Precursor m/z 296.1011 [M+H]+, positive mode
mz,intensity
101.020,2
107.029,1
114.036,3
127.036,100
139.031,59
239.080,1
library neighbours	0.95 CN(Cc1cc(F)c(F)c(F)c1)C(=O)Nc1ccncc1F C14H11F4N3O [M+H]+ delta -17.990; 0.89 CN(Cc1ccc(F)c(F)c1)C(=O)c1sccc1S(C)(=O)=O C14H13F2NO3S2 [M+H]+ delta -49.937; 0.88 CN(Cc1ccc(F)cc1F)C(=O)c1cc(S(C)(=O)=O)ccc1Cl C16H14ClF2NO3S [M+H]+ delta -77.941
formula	C14H12F3N3O
fragments	139.031 C6H4FN2O+
smiles	CN(Cc1ccc(F)c(F)c1)C(=O)Nc1ccncc1F
name	3-[(3,4-difluorophenyl)methyl]-1-(3-fluoropyridin-4-yl)-3-methylurea
instrument	Bruker timsTOF Pro 2
collision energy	40 eV
ccs	165.8
